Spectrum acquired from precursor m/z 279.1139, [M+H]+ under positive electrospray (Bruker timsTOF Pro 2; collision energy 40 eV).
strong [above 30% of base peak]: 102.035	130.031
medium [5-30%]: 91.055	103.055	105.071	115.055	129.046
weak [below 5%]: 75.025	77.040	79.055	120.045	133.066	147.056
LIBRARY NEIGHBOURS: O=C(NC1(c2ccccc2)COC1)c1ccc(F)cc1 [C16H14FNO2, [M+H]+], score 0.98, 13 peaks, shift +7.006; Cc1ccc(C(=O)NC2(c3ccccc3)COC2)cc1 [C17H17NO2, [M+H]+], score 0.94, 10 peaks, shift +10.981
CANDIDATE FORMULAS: C8H16FN6O2P (+3.5 ppm), C17H14N2O2 (+3.9 ppm), C11H16F2N2O4 (-4.3 ppm), C9H18N4O4S (+6.3 ppm), C14H18N2O2S (-8.2 ppm); 29 CHNOPSFCl formulas within 10 ppm
FORMULA: C17H14N2O2
FRAGMENTS: 130.031 C8H4NO+, 105.071 C8H9+, 102.035 C7H4N+
DIAGNOSTIC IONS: 77.040 = phenyl
SMILES: N#Cc1ccc(C(=O)NC2(c3ccccc3)COC2)cc1
